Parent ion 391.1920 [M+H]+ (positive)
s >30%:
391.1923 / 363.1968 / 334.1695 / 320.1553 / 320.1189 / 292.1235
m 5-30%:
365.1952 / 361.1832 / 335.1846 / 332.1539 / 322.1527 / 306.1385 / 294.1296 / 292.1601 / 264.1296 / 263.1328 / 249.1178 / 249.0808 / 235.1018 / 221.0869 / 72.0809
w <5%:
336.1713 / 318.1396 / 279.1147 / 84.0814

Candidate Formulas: C19H28F2O6 (-1.7 ppm), C18H26N6O2S (+2.4 ppm), C11H26F3N8O2P (-5.4 ppm), C11H27FN6O8 (-7.0 ppm); 96 CHNOPSFCl formulas within 10 ppm
Formula: C18H26N6O2S
Fragments: 363.1968 C17H27N6OS+, 361.1832 C17H25N6OS+, 334.1695 C16H24N5OS+, 320.1553 C15H22N5OS+, 320.1189 C14H18N5O2S+, 306.1385 C14H20N5OS+, 292.1235 C13H18N5OS+, 72.0809 C4H10N+
Smiles: CC1CN(c2nc3c(c(N4CC(=O)N(C)C(C)C4)n2)SCC3)CC(=O)N1C
Instrument: Bruker timsTOF Pro 2
Collision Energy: 40 eV
Ccs: 184.5
